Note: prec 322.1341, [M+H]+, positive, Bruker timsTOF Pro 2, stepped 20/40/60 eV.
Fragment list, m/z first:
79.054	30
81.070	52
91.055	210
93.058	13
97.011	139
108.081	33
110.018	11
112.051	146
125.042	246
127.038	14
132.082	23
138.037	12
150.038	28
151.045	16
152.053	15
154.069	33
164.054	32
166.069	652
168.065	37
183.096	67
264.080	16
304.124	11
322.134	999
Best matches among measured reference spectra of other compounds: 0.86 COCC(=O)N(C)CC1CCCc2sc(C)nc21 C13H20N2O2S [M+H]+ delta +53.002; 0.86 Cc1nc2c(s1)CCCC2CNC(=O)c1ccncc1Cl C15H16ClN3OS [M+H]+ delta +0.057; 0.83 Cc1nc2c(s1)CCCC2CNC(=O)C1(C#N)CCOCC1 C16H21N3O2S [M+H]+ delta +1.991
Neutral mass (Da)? 321.1259
Formulas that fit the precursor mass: C8H18F3N5O5 (+2.6 ppm), C14H19N5O2S (+2.7 ppm), C13H18F3N3O3 (-10.0 ppm); 46 CHNOPSFCl formulas within 10 ppm
Provide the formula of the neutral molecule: C14H19N5O2S
Main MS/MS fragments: 166.069 C9H12NS+; 125.042 C7H9S+; 112.051 C4H6N3O+
Structural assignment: Cc1nc2c(s1)CCCC2CNC(=O)Cn1ncn(C)c1=O
